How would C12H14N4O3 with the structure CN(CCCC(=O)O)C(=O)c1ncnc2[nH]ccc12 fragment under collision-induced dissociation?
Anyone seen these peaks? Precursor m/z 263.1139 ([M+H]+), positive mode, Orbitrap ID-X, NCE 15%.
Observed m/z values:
<pre>
263.1139=100% [C12H15N4O3+]
245.1033=19% [C12H13N4O2+]
201.1134=6% [C11H13N4+]
177.0772=3% [C8H9N4O+]
164.0454=75%
136.0506=16%
118.0404=4% [C6H4N3+]
</pre>
